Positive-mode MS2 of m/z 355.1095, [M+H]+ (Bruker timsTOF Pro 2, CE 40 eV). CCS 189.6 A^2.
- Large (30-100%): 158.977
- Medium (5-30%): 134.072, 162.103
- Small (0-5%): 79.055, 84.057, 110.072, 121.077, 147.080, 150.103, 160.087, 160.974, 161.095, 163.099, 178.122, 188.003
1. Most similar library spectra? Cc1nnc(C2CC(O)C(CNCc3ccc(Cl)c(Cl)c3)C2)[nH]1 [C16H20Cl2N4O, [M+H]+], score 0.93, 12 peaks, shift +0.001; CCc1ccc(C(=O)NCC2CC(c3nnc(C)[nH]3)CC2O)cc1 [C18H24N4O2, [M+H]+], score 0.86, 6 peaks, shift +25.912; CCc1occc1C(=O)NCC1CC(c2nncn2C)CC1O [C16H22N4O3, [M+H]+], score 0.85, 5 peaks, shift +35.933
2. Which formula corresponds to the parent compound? C16H20Cl2N4O
3. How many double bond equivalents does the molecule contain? 8
4. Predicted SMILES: Cc1nnc(C2CC(O)C(CNCc3ccc(Cl)cc3Cl)C2)[nH]1
